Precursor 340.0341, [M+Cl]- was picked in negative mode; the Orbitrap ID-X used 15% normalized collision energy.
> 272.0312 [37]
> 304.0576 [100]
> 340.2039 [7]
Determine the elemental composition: C11H13F2N3O3S
Parent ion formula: C11H13ClF2N3O3S-
Which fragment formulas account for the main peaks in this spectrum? 304.0576 C11H12F2N3O3S-, 272.0312 C10H8F2N3O2S-
Which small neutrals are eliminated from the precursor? ClH (hydrogen chloride) to 304.0576
Structural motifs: methoxy, sulfonamide, benzene ring, imidazole, aryl fluoride
SMILES: COCCS(=O)(=O)NCc1nc2c(F)c(F)ccc2[nH]1
